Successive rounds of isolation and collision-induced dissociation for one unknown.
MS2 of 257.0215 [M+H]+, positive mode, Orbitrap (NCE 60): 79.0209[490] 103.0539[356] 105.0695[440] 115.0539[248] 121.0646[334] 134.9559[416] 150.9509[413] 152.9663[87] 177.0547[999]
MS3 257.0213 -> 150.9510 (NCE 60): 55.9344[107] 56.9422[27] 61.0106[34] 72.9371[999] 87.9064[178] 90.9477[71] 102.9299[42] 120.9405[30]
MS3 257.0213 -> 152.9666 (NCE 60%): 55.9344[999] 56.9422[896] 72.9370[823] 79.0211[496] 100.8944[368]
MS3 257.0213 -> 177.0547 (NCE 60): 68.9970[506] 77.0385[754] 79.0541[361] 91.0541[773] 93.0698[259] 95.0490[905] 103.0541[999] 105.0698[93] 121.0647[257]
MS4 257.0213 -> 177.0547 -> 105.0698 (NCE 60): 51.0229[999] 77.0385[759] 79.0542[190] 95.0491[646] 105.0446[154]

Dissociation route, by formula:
C10H10O6P+ -(HO3P)-> C10H9O3+
formula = C10H9O6P
class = Phenylpropanoids and polyketides / Coumarins and derivatives
name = 4-Methylumbelliferyl phosphate
smiles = c1c(C)c2ccc(OP(=O)(O)O)cc2oc1=O
